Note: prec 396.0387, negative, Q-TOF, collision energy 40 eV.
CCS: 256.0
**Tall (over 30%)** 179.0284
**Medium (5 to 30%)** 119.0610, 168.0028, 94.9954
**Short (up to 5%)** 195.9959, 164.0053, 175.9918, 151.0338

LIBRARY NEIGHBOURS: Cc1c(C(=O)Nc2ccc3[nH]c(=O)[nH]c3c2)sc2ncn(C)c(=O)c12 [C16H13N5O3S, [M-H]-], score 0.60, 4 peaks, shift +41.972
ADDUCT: [M-H]-
CANDIDATE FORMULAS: C17H8FN5O6 (+0.3 ppm), C17H14ClF2N3O2S (-0.9 ppm), C14H21Cl2N3O2S2 (+1.9 ppm), C13H12F4N3O5P (+2.3 ppm), C10H21Cl2N3O7S (-4.4 ppm); 203 CHNOPSFCl formulas within 10 ppm
FORMULA: C17H14ClF2N3O2S
GROUPS: amide, benzene ring, thiophene, pyrimidine, aryl chloride
SMILES: Cc1c(C(=O)NCC(F)(F)c2ccc(Cl)cc2)sc2ncn(C)c(=O)c12
NAME: N-[2-(4-chlorophenyl)-2,2-difluoroethyl]-3,5-dimethyl-4-oxo-3H,4H-thieno[2,3-d]pyrimidine-6-carboxamide
